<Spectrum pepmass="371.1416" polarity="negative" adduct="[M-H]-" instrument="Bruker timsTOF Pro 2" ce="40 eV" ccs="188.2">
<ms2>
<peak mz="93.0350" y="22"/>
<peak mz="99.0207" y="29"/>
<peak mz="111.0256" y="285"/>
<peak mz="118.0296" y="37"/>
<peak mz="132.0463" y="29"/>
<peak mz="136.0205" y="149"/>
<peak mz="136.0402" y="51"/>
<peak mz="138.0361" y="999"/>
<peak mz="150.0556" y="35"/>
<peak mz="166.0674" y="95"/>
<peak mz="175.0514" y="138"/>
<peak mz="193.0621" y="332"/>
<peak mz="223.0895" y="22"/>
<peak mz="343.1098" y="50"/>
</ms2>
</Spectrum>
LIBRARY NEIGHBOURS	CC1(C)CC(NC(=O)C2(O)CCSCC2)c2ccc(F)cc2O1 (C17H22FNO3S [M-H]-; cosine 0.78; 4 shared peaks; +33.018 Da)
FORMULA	C20H21FN2O4
RDBE	11
GROUPS	amide; benzene ring; aryl fluoride
SMILES	CCOc1ccccc1C(=O)NCC(=O)NC1CCOc2c(F)cccc21
